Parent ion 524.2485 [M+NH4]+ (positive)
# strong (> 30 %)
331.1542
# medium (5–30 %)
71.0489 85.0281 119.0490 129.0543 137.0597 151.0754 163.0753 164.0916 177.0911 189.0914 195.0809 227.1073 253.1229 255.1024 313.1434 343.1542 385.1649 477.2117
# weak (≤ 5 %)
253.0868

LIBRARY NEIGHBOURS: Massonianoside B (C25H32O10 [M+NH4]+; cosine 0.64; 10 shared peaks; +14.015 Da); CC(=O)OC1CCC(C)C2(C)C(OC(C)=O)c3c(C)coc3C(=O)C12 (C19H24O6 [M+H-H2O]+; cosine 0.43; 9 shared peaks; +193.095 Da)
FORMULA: C26H34O10
PRECURSOR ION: C26H38NO10+
FRAGMENTS: 477.2117 C25H33O9+, 331.1542 C19H23O5+, 313.1434 C19H21O4+, 255.1024 C16H15O3+, 151.0754 C9H11O2+, 137.0597 C8H9O2+, 85.0281 C4H5O2+, 71.0489 C4H7O+
NP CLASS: Shikimates and Phenylpropanoids > Lignans > Neolignans
GROUPS: alcohol, methoxy, glycoside, benzene ring
SMILES: COc1cc(C2Oc3c(OC)cc(CCCO)cc3C2CO)ccc1OC1OC(C)C(O)C(O)C1O
NAME: Icariside E4
REPORTED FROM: Acer truncatum, Acer saccharum
INSTRUMENT: Orbitrap ID-X
COLLISION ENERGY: stepped or merged NCE 15/20/60
